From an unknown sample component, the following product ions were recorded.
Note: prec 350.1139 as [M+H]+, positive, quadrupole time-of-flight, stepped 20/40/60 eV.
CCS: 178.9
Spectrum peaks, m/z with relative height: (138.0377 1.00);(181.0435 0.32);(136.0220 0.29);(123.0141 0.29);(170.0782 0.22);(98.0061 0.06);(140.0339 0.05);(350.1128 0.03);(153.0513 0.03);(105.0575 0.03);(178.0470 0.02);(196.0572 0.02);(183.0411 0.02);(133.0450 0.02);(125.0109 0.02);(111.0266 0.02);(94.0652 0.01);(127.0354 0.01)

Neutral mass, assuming [M+H]+: 350.1139 - 1.0073 = 349.1066 Da.
Exam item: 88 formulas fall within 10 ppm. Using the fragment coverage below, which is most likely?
C12H15N9O2S -0.9 ppm, 100%
C14H18F3N3O2S -1.6 ppm, 100%
C17H17F2N3OS +1.7 ppm, 100%
Product-ion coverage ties C17H17F2N3OS with C12H15N9O2S; formula assigned as C17H17F2N3OS (+1.7 ppm, RDBE 10).
Sub-formulas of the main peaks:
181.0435 C8H9N2OS+, loss of C9H9F2N
170.0782 C9H10F2N+, loss of C8H8N2OS
153.0513 C9H7F2+, loss of C8H11N3OS
138.0377 C7H8NS+, loss of C10H10F2N2O
136.0220 C7H6NS+, loss of C10H12F2N2O
123.0141 C6H5NS+, loss of C11H13F2N2O
98.0061 C4H4NS+, loss of C13H14F2N2O
Substructure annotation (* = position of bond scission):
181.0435 *C(=O)NC(c1nccs1)C1CC1
170.0782 *N1CCc2c(F)ccc(F)c2C1
153.0513 *CCc1c(F)ccc(F)c1C*
138.0377 *C(c1nccs1)C1CC1
The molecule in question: N-[cyclopropyl(1,3-thiazol-2-yl)methyl]-5,8-difluoro-1,2,3,4-tetrahydroisoquinoline-2-carboxamide (C17H17F2N3OS), SMILES O=C(NC(c1nccs1)C1CC1)N1CCc2c(F)ccc(F)c2C1.
Chiral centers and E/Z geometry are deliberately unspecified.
